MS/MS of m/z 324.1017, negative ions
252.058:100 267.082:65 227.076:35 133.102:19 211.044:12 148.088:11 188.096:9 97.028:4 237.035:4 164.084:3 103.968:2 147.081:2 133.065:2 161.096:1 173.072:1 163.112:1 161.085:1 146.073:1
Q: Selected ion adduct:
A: [M-H]-
Q: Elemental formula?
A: C14H19N3O4S
Q: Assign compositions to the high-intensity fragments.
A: 237.035 C10H9N2O3S-, 227.076 C11H15O3S-, 211.044 C10H11O3S-, 133.102 C10H13-
Q: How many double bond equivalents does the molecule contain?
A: 7
Q: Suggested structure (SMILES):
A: COc1cc(C(C)C)c(S(=O)(=O)Nc2nnc(C)o2)cc1C
Q: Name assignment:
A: 4-methoxy-5-methyl-N-(5-methyl-1,3,4-oxadiazol-2-yl)-2-(propan-2-yl)benzene-1-sulfonamide
Q: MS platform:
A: Bruker timsTOF Pro 2
Q: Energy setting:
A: 40 eV
Q: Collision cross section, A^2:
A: 177.5
